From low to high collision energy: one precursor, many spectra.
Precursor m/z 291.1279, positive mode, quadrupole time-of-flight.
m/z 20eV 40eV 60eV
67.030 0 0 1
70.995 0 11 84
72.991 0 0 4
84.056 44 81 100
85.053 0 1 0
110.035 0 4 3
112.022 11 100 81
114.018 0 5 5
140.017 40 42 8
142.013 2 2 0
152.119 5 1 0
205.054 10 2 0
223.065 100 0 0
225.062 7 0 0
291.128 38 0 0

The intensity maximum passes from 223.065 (C9H11N4OS+) at low energy to 84.056 (C3H6N3+) at high energy.
adduct	[M+H]+
formula	C14H18N4OS
smiles	c1(CC(=O)Nc2ccnn2C2CCCC2)csc(C)n1
